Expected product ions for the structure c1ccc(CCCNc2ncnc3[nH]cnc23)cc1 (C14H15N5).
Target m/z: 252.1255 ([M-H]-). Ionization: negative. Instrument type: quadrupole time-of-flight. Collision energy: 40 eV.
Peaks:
m/z	Int.
133.0396	1000
134.0471	445
132.0318	350
117.0216	117
107.0368	110
146.0476	103
252.1264	73
118.0292	68
106.0285	59
92.0261	55
119.0366	45
Collision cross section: 164.6
